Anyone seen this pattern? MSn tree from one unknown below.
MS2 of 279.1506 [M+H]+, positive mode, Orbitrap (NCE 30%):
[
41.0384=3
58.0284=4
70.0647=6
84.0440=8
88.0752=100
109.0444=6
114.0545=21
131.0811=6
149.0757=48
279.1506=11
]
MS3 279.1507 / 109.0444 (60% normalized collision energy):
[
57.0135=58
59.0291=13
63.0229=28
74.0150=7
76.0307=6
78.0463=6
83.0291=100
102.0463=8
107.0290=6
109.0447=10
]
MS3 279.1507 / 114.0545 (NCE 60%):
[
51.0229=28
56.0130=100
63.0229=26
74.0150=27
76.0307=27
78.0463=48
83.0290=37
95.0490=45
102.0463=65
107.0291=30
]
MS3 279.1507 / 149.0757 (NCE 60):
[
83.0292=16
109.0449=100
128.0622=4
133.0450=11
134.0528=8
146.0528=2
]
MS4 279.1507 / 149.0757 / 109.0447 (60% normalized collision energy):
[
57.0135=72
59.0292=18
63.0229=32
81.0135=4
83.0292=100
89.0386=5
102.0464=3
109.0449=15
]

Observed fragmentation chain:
C15H20FN2O2+, minus C8H14N2O2 gives C7H6F+
C15H20FN2O2+, minus C10H12FN gives C5H8NO2+
C15H20FN2O2+, minus C5H10N2O2 gives C10H10F+, minus C3H4 gives C7H6F+
Formula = C15H19FN2O2
Smiles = O=C(NC1CC(c2ccccc2F)C1)N1CC(CO)C1
